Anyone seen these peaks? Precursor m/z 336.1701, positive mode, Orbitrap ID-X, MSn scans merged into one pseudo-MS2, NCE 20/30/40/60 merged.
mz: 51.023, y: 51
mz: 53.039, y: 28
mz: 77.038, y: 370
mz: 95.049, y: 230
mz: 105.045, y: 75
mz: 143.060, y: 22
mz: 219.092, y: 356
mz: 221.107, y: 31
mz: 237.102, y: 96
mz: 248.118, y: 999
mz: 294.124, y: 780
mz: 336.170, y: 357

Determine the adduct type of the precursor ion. [M+H]+. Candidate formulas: C17H25ClF3N (+0.2 ppm), C20H21N3O2 (-1.7 ppm), C9H23F2N5O6 (+3.5 ppm), C13H26FN5S2 (+4.3 ppm), C14H27Cl2N5 (-4.6 ppm); 18 CHNOPSFCl formulas within 5 ppm. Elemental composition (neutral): C20H21N3O2. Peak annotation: 294.124 C17H16N3O2+, 248.118 C16H14N3+, 77.038 C6H5+. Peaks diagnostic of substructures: 77.038 = phenyl. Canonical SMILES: Cc1ccc2nc(NCC(=O)OC(C)C)nc(-c3ccccc3)c2c1.
